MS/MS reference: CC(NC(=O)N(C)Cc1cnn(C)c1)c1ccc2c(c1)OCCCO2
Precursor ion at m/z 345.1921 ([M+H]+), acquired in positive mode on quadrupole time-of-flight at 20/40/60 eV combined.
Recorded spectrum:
strong (>30%): 177.0917 345.1924
medium (5-30%): 83.0603 91.0542 95.0604 119.0493 149.0602
weak (<5%): 107.0492 121.0645 126.1029 131.0856 137.0600 152.0824 163.0759
